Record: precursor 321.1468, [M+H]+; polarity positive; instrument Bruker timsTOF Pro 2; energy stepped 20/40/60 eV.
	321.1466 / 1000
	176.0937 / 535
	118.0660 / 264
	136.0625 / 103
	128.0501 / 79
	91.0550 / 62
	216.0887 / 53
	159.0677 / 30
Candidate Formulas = C16H29ClS2 (-1.2 ppm), C17H16N6O (+3.0 ppm), C13H21FN2O6 (+3.6 ppm), C15H26Cl2N2O (-8.4 ppm), C9H23F2N4O4P (-9.3 ppm); 47 CHNOPSFCl formulas within 10 ppm
Formula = C17H16N6O
Precursor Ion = C17H17N6O+
Fragments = 176.0937 C8H10N5+; 136.0625 C5H6N5+; 128.0501 C9H6N+; 118.0660 C8H8N+; 91.0550 C7H7+
Smiles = c1ccc2c(c1)CC(Nc1ncnc3c1ncn3C1CC1)C(=O)N2
